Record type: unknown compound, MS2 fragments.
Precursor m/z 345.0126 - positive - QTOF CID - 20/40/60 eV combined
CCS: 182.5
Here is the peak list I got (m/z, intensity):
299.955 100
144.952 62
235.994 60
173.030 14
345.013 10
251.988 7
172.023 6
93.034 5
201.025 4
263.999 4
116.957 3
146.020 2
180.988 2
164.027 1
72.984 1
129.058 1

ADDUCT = [M+H]+
NEUTRAL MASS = 344.0056
PRECURSOR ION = C13H14ClN2O3S2+
FRAGMENTS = 299.955 C11H7ClNO3S2+; 235.994 C11H7ClNOS+; 172.023 C10H6NS+
NEUTRAL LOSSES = C2H7N (dimethylamine or ethylamine) to 299.955
FORMULA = C13H13ClN2O3S2
RDBE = 8
GROUPS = amide, sulfonamide, benzene ring, thiophene, aryl chloride
SMILES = CN(C)S(=O)(=O)c1ccc(NC(=O)c2cc(Cl)cs2)cc1
NAME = 4-chloro-N-[4-(dimethylsulfamoyl)phenyl]thiophene-2-carboxamide
